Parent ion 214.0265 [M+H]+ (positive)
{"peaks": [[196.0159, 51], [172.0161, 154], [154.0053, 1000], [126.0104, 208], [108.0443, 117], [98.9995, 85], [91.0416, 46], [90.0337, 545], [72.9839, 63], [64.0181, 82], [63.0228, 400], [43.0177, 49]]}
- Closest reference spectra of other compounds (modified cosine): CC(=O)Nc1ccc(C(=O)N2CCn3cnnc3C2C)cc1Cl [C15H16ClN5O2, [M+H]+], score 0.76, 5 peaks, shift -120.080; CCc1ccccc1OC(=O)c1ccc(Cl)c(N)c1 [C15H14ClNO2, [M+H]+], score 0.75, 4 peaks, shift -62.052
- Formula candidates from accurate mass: C9H8ClNO3 (-0.2 ppm), C7H10ClF2NS (+0.8 ppm), C7H4FN3O4 (+3.0 ppm), C5H6F3N3OS (+4.0 ppm), C5H9FNO5P (-4.8 ppm); 8 CHNOPSFCl formulas within 5 ppm
- Based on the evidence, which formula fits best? C9H8ClNO3
- Top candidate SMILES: CC(=O)Nc1c(Cl)cccc1C(=O)O
- MS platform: Orbitrap ID-X, MSn scans merged into one pseudo-MS2
- Energy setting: NCE 15/20/40/60 merged
